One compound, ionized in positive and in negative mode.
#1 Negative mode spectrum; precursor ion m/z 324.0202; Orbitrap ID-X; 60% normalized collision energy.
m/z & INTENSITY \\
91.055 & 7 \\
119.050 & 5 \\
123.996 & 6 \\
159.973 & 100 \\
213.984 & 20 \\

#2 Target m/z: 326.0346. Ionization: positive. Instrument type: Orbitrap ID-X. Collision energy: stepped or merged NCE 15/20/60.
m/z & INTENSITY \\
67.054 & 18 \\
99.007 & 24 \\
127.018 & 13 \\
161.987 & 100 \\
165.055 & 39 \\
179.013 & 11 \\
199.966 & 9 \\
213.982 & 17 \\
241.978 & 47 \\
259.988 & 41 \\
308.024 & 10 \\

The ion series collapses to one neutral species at 325.0275 from 324.0202 as [M-H]-; 325.0273 from 326.0346 as [M+H]+.
formula: C15H13Cl2NO3
fragments: from the [M+H]+ precursor, 259.988 C10H8Cl2NO3+; 241.978 C10H6Cl2NO2+; 165.055 C9H9O3+; 161.987 C6H6Cl2N+; 99.007 C4H3O3+
smiles: O=C(O)C1C2C=CC(C2)C1C(=O)Nc1ccc(Cl)c(Cl)c1
